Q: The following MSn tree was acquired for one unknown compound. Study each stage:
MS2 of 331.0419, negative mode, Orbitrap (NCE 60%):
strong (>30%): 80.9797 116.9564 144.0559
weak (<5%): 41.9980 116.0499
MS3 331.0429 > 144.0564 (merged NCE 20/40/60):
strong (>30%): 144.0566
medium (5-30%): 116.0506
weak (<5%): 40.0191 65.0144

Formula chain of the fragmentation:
C15H12ClN4OS- -(C7H6ClNOS)-> C8H6N3-
adduct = [M-H]-
formula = C15H13ClN4OS
smiles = O=C(NCCn1ccc(-c2ccncc2)n1)c1ccc(Cl)s1
